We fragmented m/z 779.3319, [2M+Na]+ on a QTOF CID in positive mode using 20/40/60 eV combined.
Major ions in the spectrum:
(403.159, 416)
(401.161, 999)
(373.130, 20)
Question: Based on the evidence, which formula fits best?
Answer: C20H27ClN2O3
